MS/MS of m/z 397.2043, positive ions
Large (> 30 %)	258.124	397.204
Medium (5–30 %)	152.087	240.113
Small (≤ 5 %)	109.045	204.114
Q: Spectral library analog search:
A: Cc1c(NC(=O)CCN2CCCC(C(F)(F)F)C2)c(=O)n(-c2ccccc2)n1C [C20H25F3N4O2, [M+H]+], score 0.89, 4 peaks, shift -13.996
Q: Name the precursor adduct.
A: [M+H]+
Q: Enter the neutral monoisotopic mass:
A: 396.1962
Q: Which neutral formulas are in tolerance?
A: C19H26F2N4O3 (-0.7 ppm), C22H25FN4O2 (+2.2 ppm), C20H35Cl2FO2 (-7.0 ppm), C16H29F5O5 (+8.9 ppm); 79 CHNOPSFCl formulas within 10 ppm
Q: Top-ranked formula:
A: C22H25FN4O2
Q: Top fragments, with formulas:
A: 258.124 C14H16N3O2+, 240.113 C14H14N3O+, 152.087 C9H11FN+, 109.045 C7H6F+
Q: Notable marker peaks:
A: 109.045 = fluorobenzyl
Q: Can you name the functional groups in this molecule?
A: amide, tertiary amine, benzene ring, pyrazole, aryl fluoride
Q: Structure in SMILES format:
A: Cc1c(NC(=O)CCN(C)Cc2ccc(F)cc2)c(=O)n(-c2ccccc2)n1C
Q: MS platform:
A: Bruker timsTOF Pro 2
Q: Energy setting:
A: 20 eV
Q: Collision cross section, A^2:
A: 191.5
